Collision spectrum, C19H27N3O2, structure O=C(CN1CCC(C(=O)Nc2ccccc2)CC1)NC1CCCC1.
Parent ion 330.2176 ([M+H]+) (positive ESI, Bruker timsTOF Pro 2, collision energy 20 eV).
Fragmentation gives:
5–30 % at m/z 209.1655 [C12H21N2O+].
> 30 % at m/z 330.2179 [C19H28N3O2+]	237.1603 [C13H21N2O2+]	217.1339 [C13H17N2O+].
